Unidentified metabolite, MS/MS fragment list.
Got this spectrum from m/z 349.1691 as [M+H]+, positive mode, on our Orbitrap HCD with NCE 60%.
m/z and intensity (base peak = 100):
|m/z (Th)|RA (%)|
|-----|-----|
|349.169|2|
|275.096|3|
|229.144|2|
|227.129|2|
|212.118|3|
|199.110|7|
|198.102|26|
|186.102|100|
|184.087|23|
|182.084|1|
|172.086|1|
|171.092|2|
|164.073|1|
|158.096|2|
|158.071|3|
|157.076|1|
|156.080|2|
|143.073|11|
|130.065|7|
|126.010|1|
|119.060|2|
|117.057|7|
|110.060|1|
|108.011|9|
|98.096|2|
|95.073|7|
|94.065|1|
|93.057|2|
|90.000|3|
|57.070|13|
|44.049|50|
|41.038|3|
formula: C17H24N4O2S
smiles: CCCCS(=O)(=O)NCCn1nc(-c2ccccn2)cc1C1CC1
